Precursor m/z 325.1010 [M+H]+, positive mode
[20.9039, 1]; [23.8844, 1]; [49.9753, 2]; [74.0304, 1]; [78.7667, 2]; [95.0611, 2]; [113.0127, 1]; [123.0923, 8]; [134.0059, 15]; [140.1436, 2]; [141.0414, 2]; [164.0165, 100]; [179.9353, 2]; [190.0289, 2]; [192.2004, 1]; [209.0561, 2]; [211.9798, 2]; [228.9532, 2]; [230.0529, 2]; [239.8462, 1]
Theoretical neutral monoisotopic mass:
324.0932
Formula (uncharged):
C18H16N2O2S
Rings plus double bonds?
12
Candidate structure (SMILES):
O=C(Cn1ccc2ccsc2c1=O)N1CCCc2ccccc21
MS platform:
Bruker timsTOF Pro 2
Energy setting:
40 eV
Collision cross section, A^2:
243.4
